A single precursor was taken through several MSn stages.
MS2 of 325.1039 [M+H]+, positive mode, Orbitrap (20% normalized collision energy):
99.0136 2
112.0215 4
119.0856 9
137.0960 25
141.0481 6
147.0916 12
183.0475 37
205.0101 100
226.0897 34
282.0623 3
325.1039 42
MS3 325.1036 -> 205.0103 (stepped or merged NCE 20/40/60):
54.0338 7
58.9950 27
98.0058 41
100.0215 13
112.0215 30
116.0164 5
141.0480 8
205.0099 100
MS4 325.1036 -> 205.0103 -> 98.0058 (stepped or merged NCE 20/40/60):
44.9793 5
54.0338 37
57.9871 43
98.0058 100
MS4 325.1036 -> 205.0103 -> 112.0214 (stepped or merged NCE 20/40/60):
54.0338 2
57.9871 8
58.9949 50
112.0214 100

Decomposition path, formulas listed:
C15H21N2O2S2+ -(C9H12)-> C6H9N2O2S2+ -(C2H5NO2S)-> C4H4NS+
C15H21N2O2S2+ -(C9H12)-> C6H9N2O2S2+ -(CH3NO2S)-> C5H6NS+
{"formula": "C15H20N2O2S2", "smiles": "Cc1cc(C)c(S(=O)(=O)N(C)CCc2nccs2)c(C)c1", "name": "N,2,4,6-tetramethyl-N-[2-(1,3-thiazol-2-yl)ethyl]benzene-1-sulfonamide"}
